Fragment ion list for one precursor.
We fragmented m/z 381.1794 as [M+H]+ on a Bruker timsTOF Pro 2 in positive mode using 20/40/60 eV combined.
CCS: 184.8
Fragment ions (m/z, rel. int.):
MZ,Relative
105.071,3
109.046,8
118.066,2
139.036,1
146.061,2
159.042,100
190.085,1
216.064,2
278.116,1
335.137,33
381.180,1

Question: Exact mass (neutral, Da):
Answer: 380.1712
Question: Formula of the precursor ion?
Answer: C20H24F3N2O2+
Question: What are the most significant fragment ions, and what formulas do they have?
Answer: 335.137 C18H18F3N2O+, 159.042 C8H6F3+
Question: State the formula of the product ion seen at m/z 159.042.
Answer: C8H6F3+
Question: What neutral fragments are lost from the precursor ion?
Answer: C2H6O (ethanol) to 335.137
Question: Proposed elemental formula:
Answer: C20H23F3N2O2
Question: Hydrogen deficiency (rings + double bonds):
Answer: 9
Question: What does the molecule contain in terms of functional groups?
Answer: urea, benzene ring, trifluoromethyl
Question: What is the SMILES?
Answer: CCOCc1ccccc1CNC(=O)N(C)Cc1ccc(C(F)(F)F)cc1
Question: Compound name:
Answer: 3-{[2-(ethoxymethyl)phenyl]methyl}-1-methyl-1-{[4-(trifluoromethyl)phenyl]methyl}urea
